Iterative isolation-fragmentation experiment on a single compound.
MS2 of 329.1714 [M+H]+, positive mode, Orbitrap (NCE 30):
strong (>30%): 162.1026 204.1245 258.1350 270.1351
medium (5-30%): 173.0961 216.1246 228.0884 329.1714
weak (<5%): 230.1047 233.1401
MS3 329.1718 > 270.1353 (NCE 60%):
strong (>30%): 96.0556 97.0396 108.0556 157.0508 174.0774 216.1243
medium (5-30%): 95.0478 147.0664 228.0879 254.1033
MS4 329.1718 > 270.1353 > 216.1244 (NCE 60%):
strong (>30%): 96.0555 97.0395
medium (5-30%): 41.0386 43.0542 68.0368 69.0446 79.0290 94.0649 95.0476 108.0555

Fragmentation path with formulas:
C16H21N6O2+ -(C2H5NO)-> C14H16N5O+ -(C3H2O)-> C11H14N5+
Q: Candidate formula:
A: C16H20N6O2
Q: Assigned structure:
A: CC(=O)N1CC(C(=O)Nc2cc(C(C)C)nn2-c2ncccn2)C1
Q: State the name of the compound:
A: 1-acetyl-N-[3-(propan-2-yl)-1-(pyrimidin-2-yl)-1H-pyrazol-5-yl]azetidine-3-carboxamide
